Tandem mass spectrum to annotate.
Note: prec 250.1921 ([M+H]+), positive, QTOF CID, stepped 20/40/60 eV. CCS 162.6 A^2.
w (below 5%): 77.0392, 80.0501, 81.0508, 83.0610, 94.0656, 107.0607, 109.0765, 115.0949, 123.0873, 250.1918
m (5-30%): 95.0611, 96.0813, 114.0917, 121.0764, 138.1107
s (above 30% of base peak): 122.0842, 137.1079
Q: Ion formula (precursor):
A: C14H24N3O+
Q: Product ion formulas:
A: 137.1079 C8H13N2+; 122.0842 C7H10N2+; 114.0917 C6H12NO+
Q: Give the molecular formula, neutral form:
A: C14H23N3O
Q: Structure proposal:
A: CC(C)(C)c1n[nH]cc1CN1CC(O)C2(CC2)C1
